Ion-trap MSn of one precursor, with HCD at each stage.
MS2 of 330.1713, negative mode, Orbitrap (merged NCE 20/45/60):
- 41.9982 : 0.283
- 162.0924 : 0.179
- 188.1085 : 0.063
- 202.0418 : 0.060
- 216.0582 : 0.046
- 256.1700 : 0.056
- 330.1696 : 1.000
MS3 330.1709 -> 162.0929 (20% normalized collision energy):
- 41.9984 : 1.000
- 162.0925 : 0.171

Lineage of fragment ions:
C19H24NO4- -(C9H12O3)-> C10H12NO-
{"adduct": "[M-H]-", "formula": "C19H25NO4", "smiles": "C(=O)(NC1CCOC2(C1)CC(C(=O)O)C2)c1ccccc1C(C)C"}
